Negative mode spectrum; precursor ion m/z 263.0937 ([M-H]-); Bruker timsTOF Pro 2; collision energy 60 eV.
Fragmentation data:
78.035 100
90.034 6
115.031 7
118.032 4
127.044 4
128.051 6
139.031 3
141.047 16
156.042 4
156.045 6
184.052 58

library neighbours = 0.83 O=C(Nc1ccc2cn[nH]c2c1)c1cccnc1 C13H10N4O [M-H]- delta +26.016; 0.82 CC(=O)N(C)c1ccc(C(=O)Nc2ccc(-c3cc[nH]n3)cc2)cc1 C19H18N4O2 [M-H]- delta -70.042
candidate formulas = C15H12N4O (-0.5 ppm), C12H13FN4O2 (-4.8 ppm), C8H17N4O4P (+8.5 ppm), C9H16F4O4 (+9.5 ppm); 22 CHNOPSFCl formulas within 10 ppm
formula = C15H12N4O
fragments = 184.052 C10H6N3O-; 141.047 C9H5N2-; 78.035 C5H4N-
groups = amide, benzene ring, pyridine, pyrazole
smiles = n1[nH]ccc1-c1ccc(NC(=O)c2ccncc2)cc1
